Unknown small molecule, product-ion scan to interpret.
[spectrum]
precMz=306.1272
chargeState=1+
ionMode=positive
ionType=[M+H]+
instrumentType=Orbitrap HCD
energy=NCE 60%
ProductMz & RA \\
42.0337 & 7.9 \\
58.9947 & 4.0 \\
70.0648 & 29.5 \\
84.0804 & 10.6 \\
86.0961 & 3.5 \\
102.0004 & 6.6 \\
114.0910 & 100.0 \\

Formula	C15H19N3O2S
Smiles	Cc1ccc(-c2nnc(SCCN3CCOCC3)o2)cc1
